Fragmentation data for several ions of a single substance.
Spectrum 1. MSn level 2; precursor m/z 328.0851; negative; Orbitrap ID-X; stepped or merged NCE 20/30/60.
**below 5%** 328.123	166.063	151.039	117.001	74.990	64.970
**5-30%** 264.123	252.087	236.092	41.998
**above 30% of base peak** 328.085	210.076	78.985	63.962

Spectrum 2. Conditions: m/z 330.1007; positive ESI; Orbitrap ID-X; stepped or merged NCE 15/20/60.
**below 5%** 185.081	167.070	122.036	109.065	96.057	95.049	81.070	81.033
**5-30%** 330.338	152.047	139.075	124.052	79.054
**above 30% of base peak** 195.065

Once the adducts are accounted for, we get 329.0924 from 328.0851 as [M-H]-; 329.0934 from 330.1007 as [M+H]+.
Formula	C14H19NO6S
Fragments	from the [M+H]+ precursor, 195.065 C10H11O4+; 152.047 C8H8O3+; 139.075 C8H11O2+; 124.052 C7H8O2+; 81.033 C5H5O+
Smiles	COc1cc(C(=O)NC2CCS(=O)(=O)C2)cc(OC)c1OC
